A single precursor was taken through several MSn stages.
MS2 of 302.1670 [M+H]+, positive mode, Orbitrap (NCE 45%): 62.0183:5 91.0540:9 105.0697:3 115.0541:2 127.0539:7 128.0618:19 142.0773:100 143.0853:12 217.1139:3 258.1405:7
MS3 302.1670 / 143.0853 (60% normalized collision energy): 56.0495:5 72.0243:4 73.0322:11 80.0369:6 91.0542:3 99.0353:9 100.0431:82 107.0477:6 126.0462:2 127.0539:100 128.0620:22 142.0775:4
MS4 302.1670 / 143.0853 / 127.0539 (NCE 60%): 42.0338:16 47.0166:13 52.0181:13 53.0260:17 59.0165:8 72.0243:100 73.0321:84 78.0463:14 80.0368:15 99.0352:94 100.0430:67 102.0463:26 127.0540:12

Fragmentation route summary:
C17H21FN3O+, minus C6H10FN3O gives C11H11+, minus CH4 gives C10H7+
Which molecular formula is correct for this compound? C17H20FN3O
Structure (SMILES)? c1ccc(C2(CNc3ncnc(CC)c3F)CC(O)C2)cc1
